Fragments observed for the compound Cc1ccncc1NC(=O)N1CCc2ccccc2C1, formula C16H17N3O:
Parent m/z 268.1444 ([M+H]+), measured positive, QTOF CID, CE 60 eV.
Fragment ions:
strong (>30%): 107.0612 [C6H7N2+] 135.0562 [C7H7N2O+]
medium (5-30%): 78.0342 [C5H4N+] 79.0416 [C5H5N+] 80.0498 [C5H6N+] 92.0499 [C6H6N+] 115.0551 [C9H7+]
weak (<5%): 67.0417 [C4H5N+] 91.0545 [C7H7+] 93.0577 [C6H7N+] 105.0705 [C8H9+] 116.0516 [C8H6N+] 117.0705 [C9H9+] 119.0241 [C6H3N2O+] 134.0483 [C7H6N2O+] 142.0656 [C10H8N+]
